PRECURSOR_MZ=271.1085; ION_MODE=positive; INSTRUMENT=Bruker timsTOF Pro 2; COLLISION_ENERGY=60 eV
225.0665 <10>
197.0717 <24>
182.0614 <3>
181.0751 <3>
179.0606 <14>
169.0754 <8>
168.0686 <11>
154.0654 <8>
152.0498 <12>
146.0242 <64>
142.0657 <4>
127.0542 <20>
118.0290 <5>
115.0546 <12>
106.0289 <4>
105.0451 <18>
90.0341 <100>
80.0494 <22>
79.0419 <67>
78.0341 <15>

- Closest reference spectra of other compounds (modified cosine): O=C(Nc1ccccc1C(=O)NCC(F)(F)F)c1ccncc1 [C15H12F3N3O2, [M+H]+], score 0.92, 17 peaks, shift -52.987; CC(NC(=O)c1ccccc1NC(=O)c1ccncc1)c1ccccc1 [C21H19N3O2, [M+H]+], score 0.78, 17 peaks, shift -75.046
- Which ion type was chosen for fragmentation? [M+H]+
- Which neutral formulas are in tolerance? C15H14N2O3 (+2.9 ppm), C10H23ClN2S2 (+7.8 ppm), C12H18N2O3S (-9.6 ppm); 28 CHNOPSFCl formulas within 10 ppm
- Formula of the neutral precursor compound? C15H14N2O3
- Annotated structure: CCOC(=O)c1ccccc1NC(=O)c1ccncc1
